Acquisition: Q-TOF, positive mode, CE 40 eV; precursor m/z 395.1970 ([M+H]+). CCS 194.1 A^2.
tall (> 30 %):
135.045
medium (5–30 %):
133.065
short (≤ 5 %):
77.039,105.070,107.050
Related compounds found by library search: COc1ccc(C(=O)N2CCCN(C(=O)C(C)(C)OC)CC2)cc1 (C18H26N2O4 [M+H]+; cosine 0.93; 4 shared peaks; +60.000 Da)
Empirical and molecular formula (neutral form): C23H26N2O4
Label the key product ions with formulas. 135.045 C8H7O2+, 133.065 C9H9O+, 105.070 C8H9+
Report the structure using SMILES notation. COc1ccc(C(=O)N2CCN(C(=O)CC3CCOc4ccccc43)CC2)cc1
Known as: 2-(3,4-dihydro-2H-1-benzopyran-4-yl)-1-[4-(4-methoxybenzoyl)piperazin-1-yl]ethan-1-one
